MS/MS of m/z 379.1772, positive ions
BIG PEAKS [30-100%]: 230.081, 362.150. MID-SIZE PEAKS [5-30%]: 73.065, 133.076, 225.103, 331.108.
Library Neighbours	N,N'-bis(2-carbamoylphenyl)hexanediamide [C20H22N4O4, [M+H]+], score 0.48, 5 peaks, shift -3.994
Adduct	[M+NH4]+
Neutral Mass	361.1426
Formula	C21H19N3O3
Fragments	362.150 C21H20N3O3+; 331.108 C20H15N2O3+; 133.076 C8H9N2+
Smiles	CNC(=O)c1cccc(NC(=O)c2nc(-c3ccccc3)oc2C2CC2)c1
Instrument	Orbitrap ID-X
Collision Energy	15% (normalized)
